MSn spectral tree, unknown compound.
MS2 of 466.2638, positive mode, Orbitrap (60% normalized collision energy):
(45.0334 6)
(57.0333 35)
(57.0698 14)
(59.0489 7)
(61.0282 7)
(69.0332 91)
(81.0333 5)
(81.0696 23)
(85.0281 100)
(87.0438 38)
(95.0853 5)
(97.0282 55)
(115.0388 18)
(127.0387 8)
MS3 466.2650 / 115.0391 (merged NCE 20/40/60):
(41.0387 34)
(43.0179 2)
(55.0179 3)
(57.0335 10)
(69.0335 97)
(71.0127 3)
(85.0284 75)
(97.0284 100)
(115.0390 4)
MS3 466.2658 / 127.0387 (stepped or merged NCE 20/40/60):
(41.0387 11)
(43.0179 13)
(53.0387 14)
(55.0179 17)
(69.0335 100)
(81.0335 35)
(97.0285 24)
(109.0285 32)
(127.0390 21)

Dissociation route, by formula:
C21H40NO10+, minus C16H33NO7 gives C5H7O3+
C21H40NO10+, minus C15H33NO7 gives C6H7O3+
Note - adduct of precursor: [M+NH4]+. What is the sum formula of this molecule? C21H36O10. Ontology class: Terpene glycosides. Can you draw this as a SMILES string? C1OC(OCC2OC(OCC3CCC4CC3C4(C)C)C(O)C(O)C2O)C(O)C1(O)CO.
